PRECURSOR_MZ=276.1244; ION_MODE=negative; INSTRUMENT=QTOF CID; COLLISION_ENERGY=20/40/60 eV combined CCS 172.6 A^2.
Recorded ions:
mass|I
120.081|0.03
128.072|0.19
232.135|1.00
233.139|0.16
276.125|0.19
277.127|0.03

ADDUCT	[M-H]-
FORMULA	C15H19NO4
GROUPS	carboxylic acid; amide; methoxy; benzene ring
NAME	5-(2-cyclopropyl-2-methoxyacetamido)-2,4-dimethylbenzoic acid
SMILES	COC(C(=O)Nc1cc(C(=O)O)c(C)cc1C)C1CC1
